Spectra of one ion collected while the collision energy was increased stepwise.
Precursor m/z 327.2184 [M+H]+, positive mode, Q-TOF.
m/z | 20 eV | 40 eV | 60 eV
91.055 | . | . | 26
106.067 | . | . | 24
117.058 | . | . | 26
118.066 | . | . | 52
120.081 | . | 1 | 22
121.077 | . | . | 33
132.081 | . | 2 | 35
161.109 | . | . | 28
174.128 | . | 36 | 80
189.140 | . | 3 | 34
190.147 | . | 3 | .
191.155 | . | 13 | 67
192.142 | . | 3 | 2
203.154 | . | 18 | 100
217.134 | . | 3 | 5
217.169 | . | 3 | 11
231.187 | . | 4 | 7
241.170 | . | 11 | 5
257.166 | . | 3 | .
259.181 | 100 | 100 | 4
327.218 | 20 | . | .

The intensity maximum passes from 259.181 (C16H23N2O+) at low energy to 203.154 (C13H19N2+) at high energy.
What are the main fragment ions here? 259.181 C16H23N2O+, 241.170 C16H21N2+, 203.154 C13H19N2+, 191.155 C12H19N2+, 189.140 C12H17N2+, 174.128 C12H16N+, 161.109 C10H13N2+, 132.081 C9H10N+
Top-ranked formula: C19H26N4O
Predicted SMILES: O=C(CCCn1ccnc1)Nc1cccc(N2CCCCCC2)c1
Which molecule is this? N-[3-(azepan-1-yl)phenyl]-4-(1H-imidazol-1-yl)butanamide
